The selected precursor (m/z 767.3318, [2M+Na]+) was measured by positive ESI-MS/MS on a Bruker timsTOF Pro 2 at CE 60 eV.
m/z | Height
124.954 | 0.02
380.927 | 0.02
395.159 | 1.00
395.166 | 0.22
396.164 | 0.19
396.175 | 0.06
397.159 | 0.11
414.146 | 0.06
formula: C20H25ClN4O
